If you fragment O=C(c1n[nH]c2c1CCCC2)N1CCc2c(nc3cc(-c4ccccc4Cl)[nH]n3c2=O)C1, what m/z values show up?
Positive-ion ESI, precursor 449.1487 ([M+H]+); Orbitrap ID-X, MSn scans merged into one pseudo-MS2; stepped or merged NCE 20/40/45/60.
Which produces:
67.0541 16
77.0385 9 C6H5+
80.0494 9
149.0708 100 C8H9N2O+
167.0815 94
272.0587 19 C14H11ClN3O+
301.0852 71 C15H14ClN4O+
449.1485 81 C23H22ClN6O2+
